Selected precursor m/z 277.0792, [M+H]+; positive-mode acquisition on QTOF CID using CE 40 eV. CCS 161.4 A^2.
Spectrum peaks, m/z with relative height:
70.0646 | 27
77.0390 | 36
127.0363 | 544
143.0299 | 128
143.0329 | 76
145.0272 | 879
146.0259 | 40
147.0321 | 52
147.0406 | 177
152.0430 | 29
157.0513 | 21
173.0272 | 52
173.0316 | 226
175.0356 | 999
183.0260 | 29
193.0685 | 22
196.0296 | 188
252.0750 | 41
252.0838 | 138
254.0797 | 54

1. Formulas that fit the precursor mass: C11H11F3N2O3 (-0.9 ppm), C8H12F4N2O4 (-5.1 ppm), C8H13ClN6O3 (-6.7 ppm), C11H17ClN2O2S (+7.2 ppm), C17H9FN2O (+7.4 ppm); 40 CHNOPSFCl formulas within 10 ppm
2. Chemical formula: C11H11F3N2O3
3. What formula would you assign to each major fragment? 147.0406 C7H6F3+; 145.0272 C7H4F3+; 143.0299 C7H5F2O+; 77.0390 C6H5+
4. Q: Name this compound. 3-methyl-1-{2-[3-(trifluoromethyl)phenoxy]acetyl}urea
5. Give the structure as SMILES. CNC(=O)NC(=O)COc1cccc(C(F)(F)F)c1
